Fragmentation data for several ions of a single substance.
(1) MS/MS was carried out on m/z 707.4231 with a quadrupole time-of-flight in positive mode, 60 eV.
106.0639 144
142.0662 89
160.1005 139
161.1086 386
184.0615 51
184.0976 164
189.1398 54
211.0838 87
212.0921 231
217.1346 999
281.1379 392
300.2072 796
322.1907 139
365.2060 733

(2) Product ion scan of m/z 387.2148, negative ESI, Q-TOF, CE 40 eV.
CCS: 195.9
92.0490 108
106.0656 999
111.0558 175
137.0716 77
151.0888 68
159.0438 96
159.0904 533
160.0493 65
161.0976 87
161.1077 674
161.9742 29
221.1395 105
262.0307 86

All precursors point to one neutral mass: 342.2169 from 707.4231 as [2M+Na]+, 342.2166 from 387.2148 as [M+HCOO]-.
Formula	C18H26N6O
Fragments	from the [2M+Na]+ precursor, 365.2060 C18H26N6NaO+, 217.1346 C13H17N2O+, 184.0976 C10H13N2Na+, 161.1086 C10H13N2+, 106.0639 C5H9NNa+
Smiles	CC(C(=O)N1CCN(c2ccccc2)CC1)n1nnnc1C(C)(C)C
